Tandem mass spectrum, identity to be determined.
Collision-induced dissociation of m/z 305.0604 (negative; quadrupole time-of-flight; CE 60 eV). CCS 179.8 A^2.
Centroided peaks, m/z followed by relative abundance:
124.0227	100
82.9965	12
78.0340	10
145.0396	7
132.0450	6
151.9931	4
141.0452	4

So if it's [M-H]-, the molecule itself is 305.0604 + 1.0073 = 306.0677 Da.
71 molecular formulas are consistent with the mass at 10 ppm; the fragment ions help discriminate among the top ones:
C14H14N2O4S +0.8 ppm, 100%
C7H11F5N6S -3.0 ppm, 100%
C15H10N6S -3.6 ppm, 100%
C9H15ClN6O2S +3.6 ppm, 100%
C9H9F3N6O3 -3.7 ppm, 100%
Coverage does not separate C14H14N2O4S from C15H10N6S; the formula is C14H14N2O4S (+0.8 ppm, RDBE 9).
Main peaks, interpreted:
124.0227 C6H6NS-, loss of C8H7NO4
78.0340 C5H4N-, loss of C9H9NO4S
For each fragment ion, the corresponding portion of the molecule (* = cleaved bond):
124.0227 *c1csc(C2CC2)n1
The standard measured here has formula C14H14N2O4S and structure Cc1cc(CNC(=O)c2csc(C3CC3)n2)oc1C(=O)O.
